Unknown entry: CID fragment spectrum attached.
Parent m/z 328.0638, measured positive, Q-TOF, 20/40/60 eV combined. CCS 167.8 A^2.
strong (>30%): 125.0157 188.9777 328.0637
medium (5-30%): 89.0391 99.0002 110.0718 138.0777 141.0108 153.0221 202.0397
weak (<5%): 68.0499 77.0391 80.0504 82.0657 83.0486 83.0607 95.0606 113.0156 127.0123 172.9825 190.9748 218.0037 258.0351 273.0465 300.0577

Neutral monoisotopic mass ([M+H]+): 328.0638 - 1.0073 = 327.0565 Da
Note: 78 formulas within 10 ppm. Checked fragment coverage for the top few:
C10H13N7O2S2 -2.1 ppm, 100%
C12H14ClN5O2S +2.6 ppm, 100%
C11H14N5O3PS +3.1 ppm, 100%
Coverage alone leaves C12H14ClN5O2S and C10H13N7O2S2 tied. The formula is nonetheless C12H14ClN5O2S (+2.6 ppm, RDBE 8).
Diagnostic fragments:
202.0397 C5H8N5O2S+, loss of C7H7Cl
188.9777 C7H6ClO2S+, loss of C5H9N5
125.0157 C7H6Cl+, loss of C5H9N5O2S; chlorobenzyl
110.0718 C5H8N3+, loss of C7H7ClN2O2S
89.0391 C7H5+, loss of C5H10ClN5O2S
Answer: C12H14ClN5O2S, Cc1ccc(S(=O)(=O)N2CCC(c3nn[nH]n3)C2)c(Cl)c1
